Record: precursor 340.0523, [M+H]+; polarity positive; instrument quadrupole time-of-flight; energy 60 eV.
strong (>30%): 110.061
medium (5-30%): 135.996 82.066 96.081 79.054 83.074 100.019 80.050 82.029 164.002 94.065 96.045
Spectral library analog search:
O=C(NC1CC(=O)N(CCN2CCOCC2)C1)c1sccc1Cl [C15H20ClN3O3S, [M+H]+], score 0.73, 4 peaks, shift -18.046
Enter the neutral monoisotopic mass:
339.0444
Empirical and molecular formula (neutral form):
C14H14ClN3O3S
Exercise: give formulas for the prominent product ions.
110.061 C6H8NO+, 96.081 C6H10N+, 82.066 C5H8N+
Substructures:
lactam; nitrile; sulfonamide; benzene ring; piperidine; aryl chloride
Resolved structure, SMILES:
N#Cc1c(Cl)cccc1S(=O)(=O)N1CCCC2C(=O)NCC21
